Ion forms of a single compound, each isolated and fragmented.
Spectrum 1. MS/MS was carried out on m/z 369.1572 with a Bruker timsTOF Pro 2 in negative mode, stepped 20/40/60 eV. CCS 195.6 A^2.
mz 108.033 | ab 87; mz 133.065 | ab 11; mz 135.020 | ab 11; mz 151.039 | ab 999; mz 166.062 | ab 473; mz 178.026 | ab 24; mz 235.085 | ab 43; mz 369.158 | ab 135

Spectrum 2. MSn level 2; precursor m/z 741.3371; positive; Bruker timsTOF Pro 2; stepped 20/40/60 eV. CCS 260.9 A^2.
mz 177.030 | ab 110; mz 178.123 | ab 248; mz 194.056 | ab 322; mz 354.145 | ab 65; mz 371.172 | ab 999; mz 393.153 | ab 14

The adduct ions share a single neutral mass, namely 370.1645 from 369.1572 as [M-H]-, 370.1649 from 741.3371 as [2M+H]+.
Anyone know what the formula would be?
C19H22N4O4
Major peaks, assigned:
from the [2M+H]+ precursor, 371.172 C19H23N4O4+; 354.145 C19H20N3O4+; 194.056 C8H8N3O3+; 178.123 C11H16NO+; 177.030 C8H5N2O3+
Structure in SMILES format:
COc1ncc(NC(=O)N2CCOCC2Cc2ccccc2)cc1C(N)=O
Identify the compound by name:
3-benzyl-N-(5-carbamoyl-6-methoxypyridin-3-yl)morpholine-4-carboxamide
